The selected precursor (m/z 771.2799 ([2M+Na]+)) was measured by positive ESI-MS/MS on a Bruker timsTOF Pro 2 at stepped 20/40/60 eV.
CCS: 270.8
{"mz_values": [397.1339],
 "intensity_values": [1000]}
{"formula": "C20H20F2N2O3"}
